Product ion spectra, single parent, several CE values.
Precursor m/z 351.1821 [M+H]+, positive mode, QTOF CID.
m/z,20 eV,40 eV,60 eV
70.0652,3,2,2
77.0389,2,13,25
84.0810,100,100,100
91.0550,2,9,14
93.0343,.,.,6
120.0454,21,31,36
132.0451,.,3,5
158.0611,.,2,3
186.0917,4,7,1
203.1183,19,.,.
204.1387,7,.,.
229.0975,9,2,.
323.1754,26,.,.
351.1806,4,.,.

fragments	323.1754 C20H23N2O2+; 203.1183 C12H15N2O+; 120.0454 C7H6NO+; 91.0550 C7H7+; 84.0810 C5H10N+; 77.0389 C6H5+
formula	C20H22N4O2
smiles	C#CCCC1(CCC(=O)N2CCCCC2c2nc3ccccc3o2)N=N1
